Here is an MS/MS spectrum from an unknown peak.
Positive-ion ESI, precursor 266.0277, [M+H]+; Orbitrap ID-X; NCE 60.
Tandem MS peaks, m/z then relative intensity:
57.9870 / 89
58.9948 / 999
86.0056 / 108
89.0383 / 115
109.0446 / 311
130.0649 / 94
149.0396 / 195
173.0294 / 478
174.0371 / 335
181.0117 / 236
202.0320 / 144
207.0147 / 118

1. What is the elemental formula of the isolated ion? C12H9FNO3S+
2. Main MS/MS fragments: 174.0371 C10H8NS+, 173.0294 C10H7NS+, 109.0446 C7H6F+
3. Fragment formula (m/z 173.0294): C10H7NS+
4. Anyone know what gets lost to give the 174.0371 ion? C2HFO3
5. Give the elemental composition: C12H8FNO3S
6. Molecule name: 2-[2-(3-fluoro-4-hydroxyphenyl)ethenyl]-1,3-thiazole-5-carboxylic acid
7. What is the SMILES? Fc1cc(C=Cc2ncc(C(=O)O)s2)ccc1O
